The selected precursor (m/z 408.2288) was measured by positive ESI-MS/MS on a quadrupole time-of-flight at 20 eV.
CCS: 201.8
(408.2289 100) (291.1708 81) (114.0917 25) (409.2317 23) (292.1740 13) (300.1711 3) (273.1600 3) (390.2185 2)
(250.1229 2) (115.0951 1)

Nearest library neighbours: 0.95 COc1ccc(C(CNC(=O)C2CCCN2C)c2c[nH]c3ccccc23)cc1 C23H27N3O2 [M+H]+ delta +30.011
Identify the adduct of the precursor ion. [M+H]+
Possible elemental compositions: C24H29N3O3 (+1.6 ppm), C22H34NO4P (-2.5 ppm), C22H28F3N3O (+7.6 ppm), C14H33N9OS2 (-8.4 ppm); 62 CHNOPSFCl formulas within 10 ppm
Assigned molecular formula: C24H29N3O3
What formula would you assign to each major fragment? 300.1711 C17H22N3O2+; 291.1708 C16H23N2O3+; 273.1600 C16H21N2O2+; 114.0917 C6H12NO+
Elucidated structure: COc1ccc(C(CNC(=O)CN2CCCC(O)C2)c2c[nH]c3ccccc23)cc1
